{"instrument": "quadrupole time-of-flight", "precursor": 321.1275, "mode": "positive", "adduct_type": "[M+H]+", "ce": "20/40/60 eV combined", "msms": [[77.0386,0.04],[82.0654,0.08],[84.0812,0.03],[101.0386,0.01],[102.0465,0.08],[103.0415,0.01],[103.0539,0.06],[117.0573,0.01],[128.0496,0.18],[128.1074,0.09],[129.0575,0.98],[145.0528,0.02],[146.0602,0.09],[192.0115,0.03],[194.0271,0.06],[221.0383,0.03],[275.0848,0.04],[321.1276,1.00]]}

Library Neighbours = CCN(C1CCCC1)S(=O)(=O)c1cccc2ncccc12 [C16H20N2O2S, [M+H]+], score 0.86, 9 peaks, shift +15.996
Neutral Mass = 320.1195
Formula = C16H20N2O3S
Precursor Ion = C16H21N2O3S+
Groups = sulfonamide; benzene ring; pyridine; pyrrolidine
Smiles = CCOCC1CCN(S(=O)(=O)c2cccc3ncccc23)C1
